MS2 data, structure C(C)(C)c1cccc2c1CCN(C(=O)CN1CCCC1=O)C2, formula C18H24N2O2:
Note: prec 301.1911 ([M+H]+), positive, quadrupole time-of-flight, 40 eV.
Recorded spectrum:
High, 30-100%: 98.0606 [C5H8NO+]. Mid, 5-30%: 70.0656 [C4H8N+] 159.1173 [C12H15+] 176.1438 [C12H18N+]. Low, 0-5%: 126.0554 [C6H8NO2+] 147.1170 [C11H15+].
